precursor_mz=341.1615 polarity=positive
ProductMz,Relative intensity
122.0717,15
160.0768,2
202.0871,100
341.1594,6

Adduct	[M+H]+
Neutral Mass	340.1535
Formula	C18H20N4O3
Smiles	CC(=O)N1CCCc2cc(C(=O)OCCNc3ncccn3)ccc21
Instrument	Bruker timsTOF Pro 2
Collision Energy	20 eV
Ccs	186.1
